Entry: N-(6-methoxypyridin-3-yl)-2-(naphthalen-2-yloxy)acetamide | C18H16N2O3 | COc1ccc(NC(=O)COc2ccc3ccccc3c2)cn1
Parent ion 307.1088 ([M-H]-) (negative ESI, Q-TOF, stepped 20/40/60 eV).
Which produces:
307.1095 10
249.1036 27
234.0807 14
143.0504 100
124.0400 2
115.0558 8
109.0173 4
Ion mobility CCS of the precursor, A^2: 179.3
